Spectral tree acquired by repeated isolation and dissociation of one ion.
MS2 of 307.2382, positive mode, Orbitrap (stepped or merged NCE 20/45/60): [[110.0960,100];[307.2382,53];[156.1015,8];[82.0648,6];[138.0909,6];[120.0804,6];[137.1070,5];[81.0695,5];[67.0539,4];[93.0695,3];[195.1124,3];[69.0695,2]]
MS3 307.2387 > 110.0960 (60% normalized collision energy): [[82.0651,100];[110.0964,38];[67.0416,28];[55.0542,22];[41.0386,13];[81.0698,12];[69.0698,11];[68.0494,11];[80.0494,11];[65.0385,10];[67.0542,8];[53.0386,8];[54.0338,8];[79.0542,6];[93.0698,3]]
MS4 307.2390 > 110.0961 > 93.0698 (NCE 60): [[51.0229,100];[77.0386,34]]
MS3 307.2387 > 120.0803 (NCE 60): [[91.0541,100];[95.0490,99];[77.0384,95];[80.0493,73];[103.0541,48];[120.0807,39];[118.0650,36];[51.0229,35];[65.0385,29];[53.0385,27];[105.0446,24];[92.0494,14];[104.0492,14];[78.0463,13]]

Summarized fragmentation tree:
C18H31N2O2+ -(C11H19NO2)-> C7H12N+ -(H3N)-> C7H9+
C18H31N2O2+ -(C10H21NO2)-> C8H10N+
Q: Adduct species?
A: [M+H]+
Q: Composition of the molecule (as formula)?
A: C18H30N2O2
Q: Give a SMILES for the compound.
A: O=C(NC1CCC2(CCOCC2)CC1)C12CCCC1NCC2
